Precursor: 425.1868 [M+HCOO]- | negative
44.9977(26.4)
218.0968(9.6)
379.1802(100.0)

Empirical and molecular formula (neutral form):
C26H24N2O
Can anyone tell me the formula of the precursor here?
C27H25N2O3-
What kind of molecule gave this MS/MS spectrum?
Quinolines and derivatives / Phenylquinolines
Connectivity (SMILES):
CCC(NC(=O)c1c(C)c(-c2ccccc2)nc2ccccc12)c1ccccc1
Which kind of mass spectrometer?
Orbitrap ID-X
CE:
NCE 20
